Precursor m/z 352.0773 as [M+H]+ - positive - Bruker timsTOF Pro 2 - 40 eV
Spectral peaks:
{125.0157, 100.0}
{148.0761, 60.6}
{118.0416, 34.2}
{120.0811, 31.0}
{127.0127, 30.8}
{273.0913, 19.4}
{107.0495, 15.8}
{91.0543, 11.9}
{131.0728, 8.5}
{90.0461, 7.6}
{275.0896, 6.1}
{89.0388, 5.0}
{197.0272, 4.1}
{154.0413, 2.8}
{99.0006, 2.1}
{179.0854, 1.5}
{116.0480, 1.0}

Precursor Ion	C17H19ClNO3S+
Fragments	148.0761 C9H10NO+; 131.0728 C9H9N+; 125.0157 C7H6Cl+; 120.0811 C8H10N+; 107.0495 C7H7O+; 91.0543 C7H7+; 90.0461 C7H6+; 89.0388 C7H5+
Formula	C17H18ClNO3S
Rdbe	9
Name	N-[(3-chlorophenyl)methyl]-4-(methanesulfonylmethyl)-N-methylbenzamide
Smiles	CN(Cc1cccc(Cl)c1)C(=O)c1ccc(CS(C)(=O)=O)cc1
